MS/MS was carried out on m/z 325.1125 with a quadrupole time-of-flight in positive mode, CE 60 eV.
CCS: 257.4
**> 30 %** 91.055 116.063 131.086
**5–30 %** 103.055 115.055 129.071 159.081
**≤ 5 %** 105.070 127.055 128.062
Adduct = [M+H]+
Neutral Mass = 324.1045
Formula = C17H16N4OS
Diagnostic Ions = 91.055 = benzyl/tropylium
Smiles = N#Cc1c(NC(=O)c2ccc3c(c2)CCCC3)nc2n1CCS2
